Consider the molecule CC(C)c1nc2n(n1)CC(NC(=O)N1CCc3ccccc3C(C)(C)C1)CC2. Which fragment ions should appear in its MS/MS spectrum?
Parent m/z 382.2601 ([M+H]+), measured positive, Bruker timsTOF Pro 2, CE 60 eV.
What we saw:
91.0546 3 C7H7+
105.0700 3 C8H9+
115.0548 5 C9H7+
117.0702 21 C9H9+
122.0716 3 C6H8N3+
124.0872 2 C6H10N3+
125.0950 11
131.0859 3 C10H11+
138.1029 4 C7H12N3+
148.0872 2 C8H10N3+
149.0950 3
162.1031 2 C9H12N3+
164.1187 18 C9H14N3+
191.0932 10 C9H11N4O+
192.1009 12 C9H12N4O+
207.1248 100 C10H15N4O+
CCS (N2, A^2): 195.7
